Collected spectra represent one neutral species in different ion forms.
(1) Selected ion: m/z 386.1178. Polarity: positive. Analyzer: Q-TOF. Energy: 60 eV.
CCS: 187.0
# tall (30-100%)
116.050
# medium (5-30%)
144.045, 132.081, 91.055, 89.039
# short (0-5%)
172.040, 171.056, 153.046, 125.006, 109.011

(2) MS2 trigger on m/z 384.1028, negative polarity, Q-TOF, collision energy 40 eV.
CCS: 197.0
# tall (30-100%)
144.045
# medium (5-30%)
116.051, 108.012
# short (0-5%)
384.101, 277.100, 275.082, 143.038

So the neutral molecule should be 385.1105 from 386.1178 as [M+H]+, 385.1101 from 384.1028 as [M-H]-.
Formula: C19H19N3O4S
Fragments: from the [M-H]- precursor, 144.045 C9H6NO-, 116.051 C8H6N-, 108.012 C2H6NO2S-
Smiles: S(=O)(=O)(c1ccccc1CNC(=O)c1cc(O)nc2ccccc12)N(C)C
